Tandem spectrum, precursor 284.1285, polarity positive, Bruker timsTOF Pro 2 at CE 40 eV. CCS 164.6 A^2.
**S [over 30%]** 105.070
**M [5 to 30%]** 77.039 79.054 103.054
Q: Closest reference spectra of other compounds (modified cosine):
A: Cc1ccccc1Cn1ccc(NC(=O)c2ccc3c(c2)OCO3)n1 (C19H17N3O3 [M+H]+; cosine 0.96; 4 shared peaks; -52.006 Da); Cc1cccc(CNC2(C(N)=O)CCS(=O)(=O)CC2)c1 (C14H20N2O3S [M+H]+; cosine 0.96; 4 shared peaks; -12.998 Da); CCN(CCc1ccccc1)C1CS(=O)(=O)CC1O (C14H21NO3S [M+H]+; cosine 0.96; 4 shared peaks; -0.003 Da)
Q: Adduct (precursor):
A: [M+H]+
Q: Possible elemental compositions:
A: C17H17NO3 (+1.3 ppm), C10H14FN7O2 (+6.8 ppm), C15H16F3NO (+10.0 ppm); 26 CHNOPSFCl formulas within 10 ppm
Q: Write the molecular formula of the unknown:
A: C17H17NO3
Q: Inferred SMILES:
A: C1CCc2cc(C(=O)OCc3cccc(C)c3)c(=O)[nH]c21
